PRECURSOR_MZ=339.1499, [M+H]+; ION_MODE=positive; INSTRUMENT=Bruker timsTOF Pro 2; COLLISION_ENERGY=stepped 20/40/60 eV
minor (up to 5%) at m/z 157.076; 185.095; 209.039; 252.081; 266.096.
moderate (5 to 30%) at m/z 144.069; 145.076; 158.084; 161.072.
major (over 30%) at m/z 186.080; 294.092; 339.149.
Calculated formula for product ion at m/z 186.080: C11H10N2O+. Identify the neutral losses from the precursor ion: C2H7N (dimethylamine or ethylamine) to 294.092. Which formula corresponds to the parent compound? C15H22N4O3S. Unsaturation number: 7. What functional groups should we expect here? amide; sulfonamide; benzene ring; imidazole. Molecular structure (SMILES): CCNC(=O)CCc1nc2cc(S(=O)(=O)N(C)C)ccc2n1C.
